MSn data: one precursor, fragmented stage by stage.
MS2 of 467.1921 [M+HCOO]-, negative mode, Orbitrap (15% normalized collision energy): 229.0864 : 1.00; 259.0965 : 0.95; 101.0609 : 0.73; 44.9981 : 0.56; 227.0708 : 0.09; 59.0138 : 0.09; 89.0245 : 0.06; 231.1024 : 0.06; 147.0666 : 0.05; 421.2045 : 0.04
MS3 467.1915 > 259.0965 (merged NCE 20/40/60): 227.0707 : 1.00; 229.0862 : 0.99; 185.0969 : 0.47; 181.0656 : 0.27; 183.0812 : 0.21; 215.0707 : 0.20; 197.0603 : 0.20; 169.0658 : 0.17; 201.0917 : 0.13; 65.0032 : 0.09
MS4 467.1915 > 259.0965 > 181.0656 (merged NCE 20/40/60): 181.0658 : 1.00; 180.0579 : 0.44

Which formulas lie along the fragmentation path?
C23H31O10- -(C8H16O6)-> C15H15O4-
Formula: C22H30O8
Class: Prenol lipids / Terpene lactones
Smiles: C=C1C(=O)OC2C=C(CO)CCC=C(CO)C(OC(C)=O)C(OC(=O)C(C)CC)C12
